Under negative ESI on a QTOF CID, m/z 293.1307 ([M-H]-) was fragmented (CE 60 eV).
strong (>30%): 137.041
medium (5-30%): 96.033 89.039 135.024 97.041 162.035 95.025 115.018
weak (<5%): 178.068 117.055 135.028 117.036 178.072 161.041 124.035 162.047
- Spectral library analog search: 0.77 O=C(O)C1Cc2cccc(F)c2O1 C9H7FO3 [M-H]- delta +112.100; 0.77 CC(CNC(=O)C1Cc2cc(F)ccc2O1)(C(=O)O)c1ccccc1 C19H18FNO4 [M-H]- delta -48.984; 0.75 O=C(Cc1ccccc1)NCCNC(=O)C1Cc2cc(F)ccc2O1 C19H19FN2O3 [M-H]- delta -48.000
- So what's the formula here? C15H19FN2O3
- Fragmentation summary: 178.068 C10H9FNO-, 137.041 C8H6FO-, 115.018 C8H3O-, 97.041 C4H5N2O-, 96.033 C4H4N2O-, 95.025 C4H3N2O-, 89.039 C7H5-
- SMILES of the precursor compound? CCC(CO)NC(=O)NC(C)c1cc2cccc(F)c2o1
